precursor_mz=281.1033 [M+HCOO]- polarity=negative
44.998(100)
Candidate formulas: C13H16O4 (+1.0 ppm), C6H16N6O2S (-1.9 ppm), C11H18F2OS (+1.9 ppm), C8H17ClN4O2 (+4.6 ppm), C14H12N4 (-4.7 ppm); 6 CHNOPSFCl formulas within 5 ppm. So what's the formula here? C13H16O4. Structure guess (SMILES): CC(=O)c1ccc2c(c1)C(O)C(C(C)(C)O)O2. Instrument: Orbitrap ID-X. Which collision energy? 20% (normalized).
